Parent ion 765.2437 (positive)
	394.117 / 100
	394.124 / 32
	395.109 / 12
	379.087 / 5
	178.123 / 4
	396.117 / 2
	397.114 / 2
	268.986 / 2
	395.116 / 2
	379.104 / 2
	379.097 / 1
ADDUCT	[2M+Na]+
FORMULA	C19H18FN3O4
RDBE	12
SMILES	COc1ccccc1OCCNC(=O)Cn1cnc2cc(F)ccc2c1=O
INSTRUMENT	Bruker timsTOF Pro 2
COLLISION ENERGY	60 eV
CCS	250.9
